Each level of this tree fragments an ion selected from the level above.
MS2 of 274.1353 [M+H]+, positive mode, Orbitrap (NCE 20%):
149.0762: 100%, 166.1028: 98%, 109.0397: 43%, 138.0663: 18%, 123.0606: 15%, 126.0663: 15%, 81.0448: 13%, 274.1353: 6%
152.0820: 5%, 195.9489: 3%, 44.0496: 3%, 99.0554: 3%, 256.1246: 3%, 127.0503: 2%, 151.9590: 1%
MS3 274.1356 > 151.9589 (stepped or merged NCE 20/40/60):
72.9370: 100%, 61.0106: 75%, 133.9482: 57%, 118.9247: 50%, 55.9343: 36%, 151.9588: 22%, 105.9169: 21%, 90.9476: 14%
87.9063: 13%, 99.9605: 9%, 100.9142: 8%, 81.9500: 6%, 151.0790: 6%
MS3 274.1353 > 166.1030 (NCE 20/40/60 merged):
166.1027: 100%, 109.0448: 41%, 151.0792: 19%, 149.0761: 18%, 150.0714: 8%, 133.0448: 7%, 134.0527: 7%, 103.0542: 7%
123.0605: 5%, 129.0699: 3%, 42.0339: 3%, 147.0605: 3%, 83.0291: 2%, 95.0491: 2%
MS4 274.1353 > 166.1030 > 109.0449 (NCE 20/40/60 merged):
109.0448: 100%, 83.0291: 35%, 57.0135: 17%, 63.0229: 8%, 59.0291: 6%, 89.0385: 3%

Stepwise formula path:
C15H17FN3O+ -(C5H4N2O)-> C10H13FN+ -(C3H7N)-> C7H6F+
formula	C15H16FN3O
smiles	CC1(c2ccc(F)cc2)CC1NC(=O)Cc1ccn[nH]1
